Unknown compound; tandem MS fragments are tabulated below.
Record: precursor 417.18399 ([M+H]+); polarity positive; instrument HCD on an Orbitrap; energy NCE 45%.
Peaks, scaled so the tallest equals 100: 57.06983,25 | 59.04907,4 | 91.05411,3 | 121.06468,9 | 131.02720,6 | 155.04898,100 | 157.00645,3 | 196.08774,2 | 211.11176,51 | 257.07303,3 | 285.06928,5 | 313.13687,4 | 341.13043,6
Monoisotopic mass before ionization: 416.1770
Determine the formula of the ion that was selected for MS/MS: C22H29N2O4S+
Annotate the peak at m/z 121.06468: C8H9O+
Molecular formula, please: C22H28N2O4S
Which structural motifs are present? ester, lactam, methoxy, thioether, benzene ring
Molecular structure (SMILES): COCCOC(=O)C1=C(C)N=C2SC(C)C(=O)N2C1c1ccc(C(C)(C)C)cc1
